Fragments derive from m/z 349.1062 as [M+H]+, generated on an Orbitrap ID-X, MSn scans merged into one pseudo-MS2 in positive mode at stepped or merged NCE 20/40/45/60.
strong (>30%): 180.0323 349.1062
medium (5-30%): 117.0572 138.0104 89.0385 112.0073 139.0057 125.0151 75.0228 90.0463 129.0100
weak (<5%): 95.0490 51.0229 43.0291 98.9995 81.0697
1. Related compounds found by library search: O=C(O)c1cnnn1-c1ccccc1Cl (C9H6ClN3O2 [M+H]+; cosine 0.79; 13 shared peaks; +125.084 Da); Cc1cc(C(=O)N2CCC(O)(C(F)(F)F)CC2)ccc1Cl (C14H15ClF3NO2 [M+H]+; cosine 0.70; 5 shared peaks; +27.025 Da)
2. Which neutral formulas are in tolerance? C16H17ClN4O3 (0.0 ppm), C15H25O3PS2 (+1.9 ppm), C11H20ClF3N4OS (-2.6 ppm); 53 CHNOPSFCl formulas within 5 ppm
3. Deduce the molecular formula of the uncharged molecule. C16H17ClN4O3
4. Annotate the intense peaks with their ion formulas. 180.0323 C8H7ClN3+, 125.0151 C7H6Cl+, 112.0073 C6H5Cl+, 95.0490 C6H7O+, 90.0463 C7H6+, 89.0385 C7H5+, 75.0228 C6H3+, 51.0229 C4H3+
5. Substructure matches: carboxylic acid; amide; benzene ring; aryl chloride
6. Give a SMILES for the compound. O=C(NC1CCC(C(=O)O)CC1)c1cnnn1-c1ccccc1Cl
